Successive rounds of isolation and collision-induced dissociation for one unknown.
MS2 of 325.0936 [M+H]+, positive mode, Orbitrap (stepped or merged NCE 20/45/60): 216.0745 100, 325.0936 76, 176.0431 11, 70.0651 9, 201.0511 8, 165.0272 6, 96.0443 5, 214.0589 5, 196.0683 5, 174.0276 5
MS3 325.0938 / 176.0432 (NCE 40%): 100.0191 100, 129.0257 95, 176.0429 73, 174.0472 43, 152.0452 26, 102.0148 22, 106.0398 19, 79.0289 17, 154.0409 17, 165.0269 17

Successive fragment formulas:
C11H16F3N4O2S+, minus C5H11NO2S gives C6H5F3N3+
FORMULA	C11H15F3N4O2S
SMILES	CN(C1CCN(c2nccc(C(F)(F)F)n2)C1)S(C)(=O)=O
